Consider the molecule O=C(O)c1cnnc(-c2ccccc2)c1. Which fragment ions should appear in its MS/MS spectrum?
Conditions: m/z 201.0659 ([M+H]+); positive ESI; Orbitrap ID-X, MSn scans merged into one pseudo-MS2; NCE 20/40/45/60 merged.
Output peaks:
high (>30%): 54.034, 201.066 [C11H9N2O2+] | mid (5-30%): 95.049, 128.049, 130.065, 155.060 [C10H7N2+], 156.068 [C10H8N2+], 157.076 [C10H9N2+] | low (<5%): 51.023, 75.023 [C6H3+], 77.038 [C6H5+], 104.049
